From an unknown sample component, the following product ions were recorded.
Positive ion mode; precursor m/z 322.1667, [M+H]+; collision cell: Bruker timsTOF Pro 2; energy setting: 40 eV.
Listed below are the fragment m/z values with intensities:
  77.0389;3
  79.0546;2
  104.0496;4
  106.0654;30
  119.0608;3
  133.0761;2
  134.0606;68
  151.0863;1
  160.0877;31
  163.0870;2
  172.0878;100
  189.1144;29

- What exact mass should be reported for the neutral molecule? 321.1590
- Assign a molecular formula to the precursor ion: C18H20N5O+
- For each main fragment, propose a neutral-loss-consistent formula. 189.1144 C10H13N4+; 172.0878 C10H10N3+; 160.0877 C9H10N3+; 134.0606 C8H8NO+; 106.0654 C7H8N+; 104.0496 C7H6N+; 77.0389 C6H5+
- Write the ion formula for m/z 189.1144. C10H13N4+
- Neutral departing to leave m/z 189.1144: C8H7NO
- Diagnostic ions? 77.0389 = phenyl
- Which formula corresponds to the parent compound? C18H19N5O
- Rings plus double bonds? 12
- Functional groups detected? amide, benzene ring, pyridine
- Which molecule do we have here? 2-(6-methylpyridin-3-yl)-N-[2-(3-phenyl-1H-1,2,4-triazol-5-yl)ethyl]acetamide
- Can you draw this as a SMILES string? Cc1ccc(CC(=O)NCCc2nc(-c3ccccc3)n[nH]2)cn1
